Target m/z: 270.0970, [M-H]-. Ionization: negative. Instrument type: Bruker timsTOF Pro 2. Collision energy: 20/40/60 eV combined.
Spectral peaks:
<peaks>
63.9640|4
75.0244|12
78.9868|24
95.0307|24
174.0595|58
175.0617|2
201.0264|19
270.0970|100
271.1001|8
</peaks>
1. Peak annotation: 201.0264 C8H8FNO2S-; 174.0595 C7H12NO2S-; 95.0307 C6H4F-; 78.9868 CH3O2S-; 75.0244 C6H3-; 63.9640 O2S-
2. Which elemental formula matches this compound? C13H18FNO2S
3. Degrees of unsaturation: 5
4. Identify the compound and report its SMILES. CS(=O)(=O)NC(c1ccccc1F)C1CCCC1
